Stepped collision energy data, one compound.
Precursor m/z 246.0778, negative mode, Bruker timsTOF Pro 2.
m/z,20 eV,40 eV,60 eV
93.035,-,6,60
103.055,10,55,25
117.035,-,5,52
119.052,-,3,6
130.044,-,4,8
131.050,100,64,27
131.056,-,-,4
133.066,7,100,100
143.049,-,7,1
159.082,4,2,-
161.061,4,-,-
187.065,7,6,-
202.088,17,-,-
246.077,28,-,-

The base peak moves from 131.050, C9H7O-, at the lowest energy to 133.066, C9H9O-, at the highest.
1. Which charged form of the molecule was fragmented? [M-H]-
2. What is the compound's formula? C13H13NO4
3. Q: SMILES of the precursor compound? Cc1c(C(=O)NC(C)C(=O)O)oc2ccccc12
